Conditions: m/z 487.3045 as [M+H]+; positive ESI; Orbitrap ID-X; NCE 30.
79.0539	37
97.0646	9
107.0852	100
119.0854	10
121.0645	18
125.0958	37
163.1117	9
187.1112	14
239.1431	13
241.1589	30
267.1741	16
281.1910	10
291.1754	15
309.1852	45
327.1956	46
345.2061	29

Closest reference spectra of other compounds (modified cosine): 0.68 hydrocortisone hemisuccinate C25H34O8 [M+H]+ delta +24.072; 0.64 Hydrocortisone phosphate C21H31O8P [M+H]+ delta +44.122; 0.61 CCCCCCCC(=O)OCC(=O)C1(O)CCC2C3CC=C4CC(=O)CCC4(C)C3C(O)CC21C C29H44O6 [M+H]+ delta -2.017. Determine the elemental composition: C29H42O6. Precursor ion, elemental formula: C29H43O6+. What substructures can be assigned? ester; ketone; alcohol; steroid-type tetracycle. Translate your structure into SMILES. CC12CCC(=O)C=C1CCC1C2C(O)CC2(C)C1CCC2(O)C(=O)COC(=O)CCC1CCCC1. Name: Hydrocortisone cypionate.
